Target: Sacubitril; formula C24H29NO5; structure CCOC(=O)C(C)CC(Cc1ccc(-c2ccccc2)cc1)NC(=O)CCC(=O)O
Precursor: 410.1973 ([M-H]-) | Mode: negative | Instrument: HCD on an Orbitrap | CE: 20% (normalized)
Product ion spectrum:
MAJOR (>30%): 99.0087. MODERATE (5-30%): 410.1954	98.0247	392.1849	167.0865	264.1385. MINOR (<5%): 145.0506.
